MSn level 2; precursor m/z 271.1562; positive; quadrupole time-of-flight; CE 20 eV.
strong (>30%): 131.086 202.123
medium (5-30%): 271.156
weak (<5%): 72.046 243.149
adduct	[M+H]+
neutral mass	270.1481
formula	C15H18N4O
groups	amide, benzene ring
smiles	O=C(CCn1ccnn1)NC1CCc2ccccc2C1
